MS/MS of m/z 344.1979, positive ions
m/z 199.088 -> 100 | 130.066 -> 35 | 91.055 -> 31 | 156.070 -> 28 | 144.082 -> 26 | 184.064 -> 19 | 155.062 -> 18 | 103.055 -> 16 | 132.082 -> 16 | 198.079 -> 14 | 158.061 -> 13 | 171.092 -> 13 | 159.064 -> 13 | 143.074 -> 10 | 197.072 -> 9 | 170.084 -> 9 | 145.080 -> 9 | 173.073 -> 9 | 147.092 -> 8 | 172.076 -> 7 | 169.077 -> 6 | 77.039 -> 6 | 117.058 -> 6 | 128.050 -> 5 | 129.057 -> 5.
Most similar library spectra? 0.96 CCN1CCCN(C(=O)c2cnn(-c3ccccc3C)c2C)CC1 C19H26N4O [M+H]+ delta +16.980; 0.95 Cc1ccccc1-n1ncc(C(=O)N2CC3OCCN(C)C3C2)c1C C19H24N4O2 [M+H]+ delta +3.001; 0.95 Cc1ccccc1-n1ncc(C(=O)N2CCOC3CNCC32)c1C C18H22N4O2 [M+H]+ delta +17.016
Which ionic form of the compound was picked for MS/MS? [M+H]+
Mass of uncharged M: 343.1896
Candidate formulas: C12H25N9OS (+1.0 ppm), C11H27ClFN7O2 (+2.2 ppm), C19H25N3O3 (+3.0 ppm), C13H26N7O2P (+6.0 ppm); 39 CHNOPSFCl formulas within 10 ppm
Anyone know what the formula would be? C19H25N3O3
Detected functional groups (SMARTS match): amide, methoxy, benzene ring, pyrrolidine, pyrazole
Canonical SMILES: COCC1CC(OC)CN1C(=O)c1cnn(-c2ccccc2C)c1C
Instrument: Bruker timsTOF Pro 2
Energy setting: 60 eV
Collision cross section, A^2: 185.1
